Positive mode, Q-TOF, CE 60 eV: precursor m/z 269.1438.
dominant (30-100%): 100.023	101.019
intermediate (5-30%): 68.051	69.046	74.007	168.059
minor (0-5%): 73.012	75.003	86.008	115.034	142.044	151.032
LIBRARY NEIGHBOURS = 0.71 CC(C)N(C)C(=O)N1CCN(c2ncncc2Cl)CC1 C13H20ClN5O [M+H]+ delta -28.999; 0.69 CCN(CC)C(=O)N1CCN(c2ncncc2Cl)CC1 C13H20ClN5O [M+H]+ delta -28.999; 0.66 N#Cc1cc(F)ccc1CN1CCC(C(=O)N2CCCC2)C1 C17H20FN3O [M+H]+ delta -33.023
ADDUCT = [M+H]+
FORMULA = C12H20N4OS
FRAGMENTS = 69.046 C3H5N2+, 68.051 C4H6N+
SMILES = CC(Nc1nc(C2CC2)ns1)C(=O)NC(C)(C)C
